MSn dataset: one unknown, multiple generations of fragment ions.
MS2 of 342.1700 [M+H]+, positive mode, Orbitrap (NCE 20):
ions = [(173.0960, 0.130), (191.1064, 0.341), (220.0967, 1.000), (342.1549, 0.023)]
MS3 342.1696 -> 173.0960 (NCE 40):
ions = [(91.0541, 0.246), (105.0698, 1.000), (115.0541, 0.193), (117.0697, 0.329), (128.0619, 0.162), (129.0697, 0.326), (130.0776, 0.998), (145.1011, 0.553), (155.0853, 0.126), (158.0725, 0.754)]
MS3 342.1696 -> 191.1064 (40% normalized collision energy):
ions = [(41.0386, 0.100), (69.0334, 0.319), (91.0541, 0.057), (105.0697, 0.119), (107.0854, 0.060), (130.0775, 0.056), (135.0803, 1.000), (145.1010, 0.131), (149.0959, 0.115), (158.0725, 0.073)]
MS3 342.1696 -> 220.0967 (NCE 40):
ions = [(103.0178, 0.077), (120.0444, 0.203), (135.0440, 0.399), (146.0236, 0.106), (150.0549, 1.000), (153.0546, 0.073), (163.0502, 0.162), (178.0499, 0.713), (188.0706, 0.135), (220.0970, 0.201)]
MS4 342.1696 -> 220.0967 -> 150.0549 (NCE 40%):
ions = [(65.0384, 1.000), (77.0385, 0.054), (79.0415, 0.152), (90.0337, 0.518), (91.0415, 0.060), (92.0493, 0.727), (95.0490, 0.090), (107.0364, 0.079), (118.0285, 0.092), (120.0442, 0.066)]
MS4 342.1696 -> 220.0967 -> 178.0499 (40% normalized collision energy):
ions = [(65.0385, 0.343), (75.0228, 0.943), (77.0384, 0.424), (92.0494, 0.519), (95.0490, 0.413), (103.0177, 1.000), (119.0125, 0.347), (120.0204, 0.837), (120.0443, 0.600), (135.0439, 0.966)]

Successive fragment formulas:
C20H24NO4+ -(C8H11NO3)-> C12H13O+
C20H24NO4+ -(C8H9NO2)-> C12H15O2+
C20H24NO4+ -(C8H10O)-> C12H14NO3+ -(C4H6O)-> C8H8NO2+
C20H24NO4+ -(C8H10O)-> C12H14NO3+ -(C3H6)-> C9H8NO3+
Formula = C20H23NO4
Smiles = COC(=O)c1cccc(NC(=O)CCCOc2ccc(C)cc2C)c1
